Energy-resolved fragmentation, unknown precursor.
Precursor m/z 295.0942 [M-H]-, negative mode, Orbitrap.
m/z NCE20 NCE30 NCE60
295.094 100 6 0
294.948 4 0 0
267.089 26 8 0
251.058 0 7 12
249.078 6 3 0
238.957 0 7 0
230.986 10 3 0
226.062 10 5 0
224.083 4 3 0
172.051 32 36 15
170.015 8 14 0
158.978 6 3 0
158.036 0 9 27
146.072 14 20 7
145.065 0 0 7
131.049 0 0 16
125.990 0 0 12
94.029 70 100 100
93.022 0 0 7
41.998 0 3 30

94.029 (C5H4NO-) becomes the base peak at high energy, while 295.094 (C14H11N6O2-) holds that role at low energy.
Key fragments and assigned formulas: 94.029 C5H4NO-, 41.998 CNO-. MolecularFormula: C14H12N6O2. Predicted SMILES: c1ccc(-n2nnnc2C)cc1NC(=O)c1ccc(=O)[nH]c1. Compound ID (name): 6-hydroxy-N-[3-(5-methyl-1H-1,2,3,4-tetrazol-1-yl)phenyl]pyridine-3-carboxamide.
